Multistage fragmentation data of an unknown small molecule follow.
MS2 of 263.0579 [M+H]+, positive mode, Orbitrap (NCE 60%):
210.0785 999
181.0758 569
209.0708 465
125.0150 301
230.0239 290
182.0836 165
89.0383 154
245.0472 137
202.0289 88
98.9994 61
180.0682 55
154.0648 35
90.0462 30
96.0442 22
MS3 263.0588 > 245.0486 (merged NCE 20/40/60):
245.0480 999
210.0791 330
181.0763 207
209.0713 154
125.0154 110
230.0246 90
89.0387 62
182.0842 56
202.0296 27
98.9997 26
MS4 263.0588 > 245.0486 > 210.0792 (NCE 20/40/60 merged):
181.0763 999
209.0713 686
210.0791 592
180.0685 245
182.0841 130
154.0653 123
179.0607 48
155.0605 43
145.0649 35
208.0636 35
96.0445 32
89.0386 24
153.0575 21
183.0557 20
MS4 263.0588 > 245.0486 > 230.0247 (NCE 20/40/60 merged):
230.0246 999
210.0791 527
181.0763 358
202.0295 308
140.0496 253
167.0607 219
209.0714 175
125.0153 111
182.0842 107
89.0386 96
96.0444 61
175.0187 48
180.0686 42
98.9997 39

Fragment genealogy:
C13H12ClN2O2+ -(H2O)-> C13H10ClN2O+ -(Cl)-> C13H10N2O+
C13H12ClN2O2+ -(H2O)-> C13H10ClN2O+ -(CH3)-> C12H7ClN2O+
Write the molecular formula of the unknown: C13H11ClN2O2
Name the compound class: Pyridinecarboxylic acids and derivatives
Inferred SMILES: Cc1c(Cl)cccc1Nc1ncccc1C(=O)O
What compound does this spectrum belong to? Clonixin
